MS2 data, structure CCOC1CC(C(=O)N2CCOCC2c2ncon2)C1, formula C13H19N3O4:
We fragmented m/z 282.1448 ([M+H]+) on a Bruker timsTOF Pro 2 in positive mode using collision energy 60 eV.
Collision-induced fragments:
| m/z | rel. int. | ion |
|---|---|---|
| 68.050 | 20 | C4H6N+ |
| 69.008 | 7 | C2HN2O+ |
| 70.028 | 19 | C3H4NO+ |
| 71.049 | 6 | C4H7O+ |
| 77.039 | 7 |  |
| 78.034 | 26 | C5H4N+ |
| 78.042 | 4 |  |
| 79.053 | 6 | C6H7+ |
| 80.049 | 11 | C5H6N+ |
| 81.031 | 7 |  |
| 81.036 | 5 | C5H5O+ |
| 81.044 | 9 | C4H5N2+ |
| 81.070 | 4 | C6H9+ |
| 83.060 | 7 | C4H7N2+ |
| 84.044 | 42 | C4H6NO+ |
| 86.060 | 100 | C4H8NO+ |
| 91.055 | 4 |  |
| 92.051 | 7 | C6H6N+ |
| 94.066 | 11 | C6H8N+ |
| 138.093 | 4 | C8H12NO+ |
